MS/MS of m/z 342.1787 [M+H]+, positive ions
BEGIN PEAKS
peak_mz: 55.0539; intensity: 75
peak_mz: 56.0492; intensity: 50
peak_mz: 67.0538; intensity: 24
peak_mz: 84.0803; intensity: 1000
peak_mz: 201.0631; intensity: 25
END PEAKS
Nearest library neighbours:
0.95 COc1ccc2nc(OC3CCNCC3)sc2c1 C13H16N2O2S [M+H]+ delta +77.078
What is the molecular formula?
C17H22F3N3O
Which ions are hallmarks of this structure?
84.0803 = tetrahydropyridinium (piperidine type)
SMILES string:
CN(c1ncccc1C(F)(F)F)C1CCCN(C(=O)CC2CC2)C1
Which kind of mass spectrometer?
Orbitrap ID-X
CE:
NCE 60
